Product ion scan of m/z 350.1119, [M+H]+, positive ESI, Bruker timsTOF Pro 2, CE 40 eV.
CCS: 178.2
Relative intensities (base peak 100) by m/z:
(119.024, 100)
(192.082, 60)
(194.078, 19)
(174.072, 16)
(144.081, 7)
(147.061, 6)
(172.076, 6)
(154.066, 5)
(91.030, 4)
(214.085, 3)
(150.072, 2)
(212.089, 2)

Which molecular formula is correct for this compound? C17H14F3N3O2. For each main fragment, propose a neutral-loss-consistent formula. 194.078 C11H10F2N+, 192.082 C11H11FNO+, 119.024 C6H3N2O+. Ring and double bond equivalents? 11. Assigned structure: N#Cc1cc(C(=O)N2CC(O)CC2c2ccccc2C(F)(F)F)c[nH]1.
